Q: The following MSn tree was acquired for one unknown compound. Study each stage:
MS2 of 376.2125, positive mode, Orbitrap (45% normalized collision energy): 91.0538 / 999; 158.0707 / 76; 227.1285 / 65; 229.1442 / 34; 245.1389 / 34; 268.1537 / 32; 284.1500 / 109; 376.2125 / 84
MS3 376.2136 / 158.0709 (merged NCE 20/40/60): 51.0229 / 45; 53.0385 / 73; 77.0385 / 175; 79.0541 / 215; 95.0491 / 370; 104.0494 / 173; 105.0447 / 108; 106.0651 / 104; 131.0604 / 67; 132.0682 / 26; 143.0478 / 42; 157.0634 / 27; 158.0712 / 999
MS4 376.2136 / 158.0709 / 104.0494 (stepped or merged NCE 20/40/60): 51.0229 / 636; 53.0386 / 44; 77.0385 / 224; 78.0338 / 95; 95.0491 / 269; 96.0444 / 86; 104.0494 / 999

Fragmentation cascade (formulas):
C22H26N5O+, minus C13H18N2O gives C9H8N3+, minus C2H2N2 gives C7H6N+
Question: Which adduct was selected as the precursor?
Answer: [M+H]+
Question: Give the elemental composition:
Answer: C22H25N5O
Question: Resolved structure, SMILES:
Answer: Cc1cc(C)c2c(N3CCCC3)nc(C(=O)N(C)Cc3ccccc3)nc2n1
Question: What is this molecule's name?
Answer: N-BENZYL-N,5,7-TRIMETHYL-4-(PYRROLIDIN-1-YL)PYRIDO[2,3-D]PYRIMIDINE-2-CARBOXAMIDE
